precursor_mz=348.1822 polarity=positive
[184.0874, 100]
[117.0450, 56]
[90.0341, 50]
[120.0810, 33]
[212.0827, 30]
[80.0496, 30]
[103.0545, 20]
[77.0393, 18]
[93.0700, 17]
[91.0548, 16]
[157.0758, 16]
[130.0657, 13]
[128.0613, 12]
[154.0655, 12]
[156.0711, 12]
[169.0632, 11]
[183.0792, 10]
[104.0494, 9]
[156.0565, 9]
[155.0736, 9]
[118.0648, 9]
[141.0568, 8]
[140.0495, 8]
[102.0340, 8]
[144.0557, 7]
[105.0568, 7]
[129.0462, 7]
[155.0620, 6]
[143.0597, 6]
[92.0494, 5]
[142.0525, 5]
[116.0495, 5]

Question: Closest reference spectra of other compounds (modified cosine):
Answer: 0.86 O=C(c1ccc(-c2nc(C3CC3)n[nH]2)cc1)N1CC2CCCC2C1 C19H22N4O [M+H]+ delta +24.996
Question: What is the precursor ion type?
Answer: [M+H]+
Question: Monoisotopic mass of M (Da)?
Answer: 347.1746
Question: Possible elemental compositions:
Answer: C20H21N5O (+0.9 ppm), C10H27FN5O5P (+4.4 ppm), C17H27F2NO2S (+5.4 ppm); 41 CHNOPSFCl formulas within 10 ppm
Question: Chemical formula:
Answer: C20H21N5O
Question: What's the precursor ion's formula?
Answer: C20H22N5O+
Question: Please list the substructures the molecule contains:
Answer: amide; benzene ring; pyrrolidine
Question: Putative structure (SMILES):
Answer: O=C(c1ccc(-c2nc(C3CC3)n[nH]2)cc1)N1CCCC1c1ccc[nH]1
Question: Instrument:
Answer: Bruker timsTOF Pro 2
Question: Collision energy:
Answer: 60 eV
Question: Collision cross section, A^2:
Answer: 195.2
